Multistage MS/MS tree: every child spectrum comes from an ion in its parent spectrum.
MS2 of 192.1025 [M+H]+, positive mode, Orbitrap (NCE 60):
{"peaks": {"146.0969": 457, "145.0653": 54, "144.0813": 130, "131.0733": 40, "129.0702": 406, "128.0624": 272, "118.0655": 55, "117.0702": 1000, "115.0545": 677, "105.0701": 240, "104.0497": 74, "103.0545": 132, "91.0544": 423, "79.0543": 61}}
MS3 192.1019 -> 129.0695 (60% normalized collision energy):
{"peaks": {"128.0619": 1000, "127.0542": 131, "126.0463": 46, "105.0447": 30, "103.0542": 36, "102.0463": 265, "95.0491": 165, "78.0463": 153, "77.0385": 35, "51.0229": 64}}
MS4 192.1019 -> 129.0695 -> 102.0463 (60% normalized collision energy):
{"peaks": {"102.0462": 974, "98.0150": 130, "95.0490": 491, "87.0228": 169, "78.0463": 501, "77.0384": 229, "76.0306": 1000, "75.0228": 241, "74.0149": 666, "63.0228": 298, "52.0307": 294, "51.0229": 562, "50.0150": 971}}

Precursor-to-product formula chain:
C11H14NO2+ -(CH5NO2)-> C10H9+ -(C2H3)-> C8H6+
Question: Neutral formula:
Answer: C11H13NO2
Question: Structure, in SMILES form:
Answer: O=C(O)C1NCCC1c1ccccc1
